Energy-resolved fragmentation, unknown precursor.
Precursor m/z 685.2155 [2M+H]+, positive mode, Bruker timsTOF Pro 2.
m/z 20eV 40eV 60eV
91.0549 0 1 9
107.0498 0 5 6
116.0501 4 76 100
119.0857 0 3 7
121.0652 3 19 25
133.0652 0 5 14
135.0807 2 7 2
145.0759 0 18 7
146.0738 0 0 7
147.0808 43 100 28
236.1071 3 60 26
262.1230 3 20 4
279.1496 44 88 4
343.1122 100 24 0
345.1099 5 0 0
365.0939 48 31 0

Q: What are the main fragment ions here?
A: 147.0808 C10H11O+, 133.0652 C9H9O+, 121.0652 C8H9O+, 116.0501 C8H6N+
Q: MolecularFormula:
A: C18H18N2O3S
Q: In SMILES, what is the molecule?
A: CC1c2ccccc2OC1CNS(=O)(=O)Cc1cccc(C#N)c1
